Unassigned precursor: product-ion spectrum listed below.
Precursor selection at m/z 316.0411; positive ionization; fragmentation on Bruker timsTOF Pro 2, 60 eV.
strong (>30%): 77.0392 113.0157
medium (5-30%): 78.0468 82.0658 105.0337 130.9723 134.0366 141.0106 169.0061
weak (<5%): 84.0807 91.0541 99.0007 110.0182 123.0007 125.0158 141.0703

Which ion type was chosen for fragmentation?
[M+H]+
Which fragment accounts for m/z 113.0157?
C6H6Cl+
Which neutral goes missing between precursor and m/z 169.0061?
C5H9NO2S
Elemental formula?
C13H14ClNO4S
What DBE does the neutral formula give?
7
What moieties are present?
carboxylic acid, sulfonamide, benzene ring, aryl chloride, alkyne
Write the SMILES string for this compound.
CC#CCN(C)S(=O)(=O)c1cc(Cl)c(C)c(C(=O)O)c1
